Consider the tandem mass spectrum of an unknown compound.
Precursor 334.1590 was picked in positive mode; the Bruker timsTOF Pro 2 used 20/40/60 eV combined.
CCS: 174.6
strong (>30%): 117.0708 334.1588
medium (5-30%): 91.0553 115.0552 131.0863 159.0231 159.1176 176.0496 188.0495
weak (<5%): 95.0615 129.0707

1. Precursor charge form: [M+H]+
2. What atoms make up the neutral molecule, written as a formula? C17H23N3O2S
3. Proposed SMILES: Cc1nc(S(=O)(=O)N2CC(C)(C)CC2c2ccccc2)cn1C
